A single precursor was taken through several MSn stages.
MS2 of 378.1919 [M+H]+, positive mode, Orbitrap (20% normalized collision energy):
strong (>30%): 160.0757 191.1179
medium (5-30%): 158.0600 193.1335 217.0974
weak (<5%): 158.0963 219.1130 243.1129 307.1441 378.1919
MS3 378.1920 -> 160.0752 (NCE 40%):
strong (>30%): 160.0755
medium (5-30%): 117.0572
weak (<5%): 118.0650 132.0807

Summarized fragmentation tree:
C21H24N5O2+ -(C11H14N4O)-> C10H10NO+
Formula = C21H23N5O2
Smiles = COc1cccc(N2CCN(C(=O)c3cn(-c4ccc(C)cc4)nn3)CC2)c1
